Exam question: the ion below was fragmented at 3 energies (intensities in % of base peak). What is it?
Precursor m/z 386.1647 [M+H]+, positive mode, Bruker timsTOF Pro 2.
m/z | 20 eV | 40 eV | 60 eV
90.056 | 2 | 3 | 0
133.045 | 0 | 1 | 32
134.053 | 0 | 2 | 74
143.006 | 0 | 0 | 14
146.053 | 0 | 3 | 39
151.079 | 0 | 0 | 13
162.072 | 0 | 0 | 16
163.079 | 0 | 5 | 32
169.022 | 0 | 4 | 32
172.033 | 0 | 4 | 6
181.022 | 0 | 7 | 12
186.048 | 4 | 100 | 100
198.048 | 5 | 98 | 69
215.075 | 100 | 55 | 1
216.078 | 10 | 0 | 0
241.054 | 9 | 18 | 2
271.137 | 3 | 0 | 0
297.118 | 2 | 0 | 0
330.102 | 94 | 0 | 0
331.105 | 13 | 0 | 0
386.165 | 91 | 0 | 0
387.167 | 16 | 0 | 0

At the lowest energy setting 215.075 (C10H13ClFN2+) is the base peak; at the highest, 186.048 (C9H10ClFN+) is.
Q: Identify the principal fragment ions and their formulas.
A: 330.102 C14H18ClFN3O3+; 241.054 C11H11ClFN2O+; 215.075 C10H13ClFN2+; 198.048 C10H10ClFN+; 186.048 C9H10ClFN+; 181.022 C10H7ClF+; 169.022 C9H7ClF+; 163.079 C10H10FN+
Q: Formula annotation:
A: C18H25ClFN3O3
Q: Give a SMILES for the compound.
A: C1CC(NC(=O)NCCC(=O)O)C(c2ccc(Cl)c(F)c2)N1C(C)(C)C
